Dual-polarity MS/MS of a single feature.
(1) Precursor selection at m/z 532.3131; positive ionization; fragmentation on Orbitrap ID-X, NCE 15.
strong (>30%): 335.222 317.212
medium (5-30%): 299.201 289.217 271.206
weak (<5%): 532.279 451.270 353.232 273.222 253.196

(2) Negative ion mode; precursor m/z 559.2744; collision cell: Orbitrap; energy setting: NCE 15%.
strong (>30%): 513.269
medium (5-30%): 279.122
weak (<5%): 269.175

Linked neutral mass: 514.2793 from 532.3131 as [M+NH4]+; 514.2762 from 559.2744 as [M+HCOO]-
{"formula": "C26H42O10", "fragments": "from the [M+HCOO]- precursor, 513.269 C26H41O10-; 279.122 C15H19O5-; 269.175 C15H25O4-", "smiles": "CC1(CCOC2OC(CO)C(O)C(O)C2O)CCC23OC2(C1)C(O)CC1C(C)(C(=O)O)CCCC13C"}
